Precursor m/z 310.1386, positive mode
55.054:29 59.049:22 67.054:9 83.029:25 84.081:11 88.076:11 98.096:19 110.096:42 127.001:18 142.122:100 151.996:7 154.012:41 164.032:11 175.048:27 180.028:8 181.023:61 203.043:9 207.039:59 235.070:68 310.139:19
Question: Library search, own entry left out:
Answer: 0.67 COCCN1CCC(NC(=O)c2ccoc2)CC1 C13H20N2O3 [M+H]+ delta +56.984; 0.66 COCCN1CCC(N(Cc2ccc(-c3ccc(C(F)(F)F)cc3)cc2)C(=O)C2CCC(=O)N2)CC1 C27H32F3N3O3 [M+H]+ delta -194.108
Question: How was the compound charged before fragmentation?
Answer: [M+H]+
Question: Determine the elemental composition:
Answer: C15H20FN3OS
Question: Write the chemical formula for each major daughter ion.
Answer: 235.070 C12H12FN2S+; 181.023 C8H6FN2S+; 142.122 C8H16NO+
Question: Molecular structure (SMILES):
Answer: COCCN1CCC(Nc2nc3cccc(F)c3s2)CC1
Question: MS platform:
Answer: Orbitrap ID-X, MSn scans merged into one pseudo-MS2
Question: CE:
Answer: stepped or merged NCE 20/30/40/60
